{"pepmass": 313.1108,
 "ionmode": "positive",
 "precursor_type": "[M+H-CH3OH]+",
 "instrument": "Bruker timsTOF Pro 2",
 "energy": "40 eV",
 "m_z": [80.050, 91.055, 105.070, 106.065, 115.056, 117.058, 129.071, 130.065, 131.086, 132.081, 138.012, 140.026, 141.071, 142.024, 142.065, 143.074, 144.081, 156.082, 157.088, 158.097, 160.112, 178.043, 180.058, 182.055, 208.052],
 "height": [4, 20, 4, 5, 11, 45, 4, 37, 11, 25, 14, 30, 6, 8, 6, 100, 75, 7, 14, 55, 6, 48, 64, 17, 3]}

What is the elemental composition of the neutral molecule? C19H21ClN2O2. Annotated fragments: 180.058 C10H11ClN+; 178.043 C10H9ClN+; 158.097 C11H12N+; 144.081 C10H10N+; 143.074 C10H9N+; 140.026 C7H7ClN+; 130.065 C9H8N+; 117.058 C8H7N+. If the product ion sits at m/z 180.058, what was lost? C8H7NO. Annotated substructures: lactam; methoxy; aniline nitrogen; benzene ring; aryl chloride. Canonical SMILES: COCc1cccc(NC2CCCN(c3ccccc3Cl)C2=O)c1. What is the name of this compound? 1-(2-chlorophenyl)-3-{[3-(methoxymethyl)phenyl]amino}piperidin-2-one.
